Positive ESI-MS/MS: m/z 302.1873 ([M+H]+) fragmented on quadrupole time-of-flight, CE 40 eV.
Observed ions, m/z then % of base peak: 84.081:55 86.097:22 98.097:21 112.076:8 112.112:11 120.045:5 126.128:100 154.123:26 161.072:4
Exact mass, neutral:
301.1790
Assign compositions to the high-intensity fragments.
126.128 C8H16N+; 112.112 C7H14N+; 98.097 C6H12N+; 86.097 C5H12N+; 84.081 C5H10N+
Which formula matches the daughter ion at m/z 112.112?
C7H14N+
Diagnostic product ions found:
84.081 = tetrahydropyridinium (piperidine type)
MolecularFormula:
C17H23N3O2
Substructure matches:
methoxy, tertiary amine, benzene ring, piperidine
SMILES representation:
C1CCC(c2nc(-c3ccccc3OC)no2)CN1CCC
